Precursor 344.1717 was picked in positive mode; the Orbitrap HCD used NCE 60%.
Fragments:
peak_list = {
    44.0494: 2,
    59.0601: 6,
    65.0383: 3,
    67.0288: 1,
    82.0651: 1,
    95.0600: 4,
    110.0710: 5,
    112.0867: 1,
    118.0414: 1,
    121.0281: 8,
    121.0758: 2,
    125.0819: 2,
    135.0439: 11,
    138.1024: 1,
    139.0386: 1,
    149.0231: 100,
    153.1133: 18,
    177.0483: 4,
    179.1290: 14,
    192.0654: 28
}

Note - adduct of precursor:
[M+H]+
Suggest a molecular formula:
C17H21N5O3
Proposed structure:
CCNc1cc(NCCNC(=O)c2ccc3c(c2)OCO3)nc(C)n1
